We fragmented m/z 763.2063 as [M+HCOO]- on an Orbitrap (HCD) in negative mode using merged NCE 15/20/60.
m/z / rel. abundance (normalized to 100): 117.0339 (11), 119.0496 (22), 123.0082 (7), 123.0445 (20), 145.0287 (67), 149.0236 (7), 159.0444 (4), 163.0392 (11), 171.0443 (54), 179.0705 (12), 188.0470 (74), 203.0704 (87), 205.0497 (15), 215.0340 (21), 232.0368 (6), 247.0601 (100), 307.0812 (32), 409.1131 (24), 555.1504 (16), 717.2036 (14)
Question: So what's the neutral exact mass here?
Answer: 718.2109
Question: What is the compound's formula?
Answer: C34H38O17
Question: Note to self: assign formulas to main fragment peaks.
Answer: 409.1131 C19H21O10-, 307.0812 C15H15O7-, 247.0601 C13H11O5-, 203.0704 C12H11O3-, 188.0470 C11H8O3-, 171.0443 C11H7O2-, 145.0287 C9H5O2-, 119.0496 C8H7O-
Question: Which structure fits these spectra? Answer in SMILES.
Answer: C1(O)C(O)C(CO)OC(Oc2cc(C)c(-c3cc(OC)cc(=O)o3)c(OC3OC(CO)C(O)C(O)C3OC(=O)C=Cc3ccc(O)cc3)c2)C1O
Question: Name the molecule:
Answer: Aloenin B
Question: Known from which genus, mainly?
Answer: Aloe
